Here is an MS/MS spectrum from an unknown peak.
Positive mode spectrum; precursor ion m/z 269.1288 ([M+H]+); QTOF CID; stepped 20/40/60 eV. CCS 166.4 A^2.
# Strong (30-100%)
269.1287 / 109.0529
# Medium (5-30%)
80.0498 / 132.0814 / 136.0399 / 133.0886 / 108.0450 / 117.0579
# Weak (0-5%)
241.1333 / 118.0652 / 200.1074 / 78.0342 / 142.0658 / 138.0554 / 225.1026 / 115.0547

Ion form [M+H]+; neutral M computed as 269.1288 - 1.0073 = 268.1215.
10 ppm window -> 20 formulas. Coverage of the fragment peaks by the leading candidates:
C16H16N2O2 +1.3 ppm, 100%
C13H17FN2O3 -3.0 ppm, 95%
C11H17ClN6 +4.5 ppm, 95%
C9H13FN8O +7.0 ppm, 100%
Parsimony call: C16H16N2O2 (+1.3 ppm, RDBE 10) beats C9H13FN8O, which covers the fragments equally but needs more heteroatom kinds.
Fragment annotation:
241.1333 C15H17N2O+, loss of carbon monoxide (CO)
136.0399 C7H6NO2+, loss of C9H11N
133.0886 C9H11N+, loss of C7H6NO2
132.0814 C9H10N+, loss of C7H7NO2
118.0652 C8H8N+, loss of C8H9NO2
117.0579 C8H7N+, loss of C8H10NO2
109.0529 C6H7NO+, loss of C10H10NO
108.0450 C6H6NO+, loss of C10H11NO
80.0498 C5H6N+, loss of C11H11NO2
Pretty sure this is Cc1cccc2c1CCN2C(=O)c1ccn(C)c(=O)c1 - formula checks out as C16H16N2O2.
